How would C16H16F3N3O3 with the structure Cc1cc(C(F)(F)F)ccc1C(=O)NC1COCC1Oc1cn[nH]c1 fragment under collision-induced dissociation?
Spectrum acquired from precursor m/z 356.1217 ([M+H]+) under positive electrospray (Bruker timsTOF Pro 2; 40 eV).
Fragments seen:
(109.0456, 40); (159.0424, 424) C8H6F3+; (187.0377, 999) C9H6F3O+; (256.0954, 50) C13H13F3NO+
Collision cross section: 178.5
